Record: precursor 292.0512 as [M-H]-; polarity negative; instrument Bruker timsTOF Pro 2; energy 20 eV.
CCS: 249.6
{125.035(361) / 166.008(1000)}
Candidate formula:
C11H11N5O3S
Peak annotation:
166.008 C6H4N3OS-, 125.035 C5H5N2O2-
RDB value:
9
What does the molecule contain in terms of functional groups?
amide; urea; furan
Annotated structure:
NC(=O)C1(NC(=O)Nc2nnc(-c3ccco3)s2)CC1
